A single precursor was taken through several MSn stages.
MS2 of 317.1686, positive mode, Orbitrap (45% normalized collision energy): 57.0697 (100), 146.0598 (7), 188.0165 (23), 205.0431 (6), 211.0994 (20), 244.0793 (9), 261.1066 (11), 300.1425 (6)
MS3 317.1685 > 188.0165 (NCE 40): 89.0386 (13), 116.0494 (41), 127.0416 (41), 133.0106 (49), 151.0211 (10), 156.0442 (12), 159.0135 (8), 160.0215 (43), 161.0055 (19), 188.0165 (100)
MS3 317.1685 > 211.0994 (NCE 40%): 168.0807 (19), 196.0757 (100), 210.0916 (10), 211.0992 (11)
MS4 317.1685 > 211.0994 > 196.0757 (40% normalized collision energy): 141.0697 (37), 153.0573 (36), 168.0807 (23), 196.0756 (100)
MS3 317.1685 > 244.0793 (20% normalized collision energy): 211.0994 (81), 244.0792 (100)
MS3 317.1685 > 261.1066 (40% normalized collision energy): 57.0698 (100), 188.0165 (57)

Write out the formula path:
C18H25N2OS+ -(C8H19N)-> C10H6NOS+
C18H25N2OS+ -(C4H11N)-> C14H14NOS+
C18H25N2OS+ -(C4H8)-> C14H17N2OS+
Question: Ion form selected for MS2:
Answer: [M+H]+
Question: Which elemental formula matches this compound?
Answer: C18H24N2OS
Question: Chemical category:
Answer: Benzenoids > Benzene and substituted derivatives > Phenylpropanes
Question: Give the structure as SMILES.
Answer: CC(C)(C)c1cc(C=C(C#N)C(N)=S)cc(C(C)(C)C)c1O
Question: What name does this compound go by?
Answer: Tyrphostin AG 879
